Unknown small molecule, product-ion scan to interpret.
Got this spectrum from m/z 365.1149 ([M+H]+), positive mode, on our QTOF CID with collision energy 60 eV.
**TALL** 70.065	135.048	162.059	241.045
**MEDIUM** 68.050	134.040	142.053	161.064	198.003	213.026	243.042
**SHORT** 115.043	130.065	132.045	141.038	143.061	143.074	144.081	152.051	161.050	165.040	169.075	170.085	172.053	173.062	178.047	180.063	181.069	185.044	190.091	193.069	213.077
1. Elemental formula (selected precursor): C15H20F3N2O3S+
2. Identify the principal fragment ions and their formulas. 70.065 C4H8N+; 68.050 C4H6N+
3. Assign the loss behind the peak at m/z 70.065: C11H12F3NO3S
4. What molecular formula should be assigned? C15H19F3N2O3S
5. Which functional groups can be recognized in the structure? amide; sulfone; aniline nitrogen; benzene ring; pyrrolidine; trifluoromethyl
6. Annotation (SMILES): CCC(=O)N1CCC(Nc2ccc(S(C)(=O)=O)cc2C(F)(F)F)C1
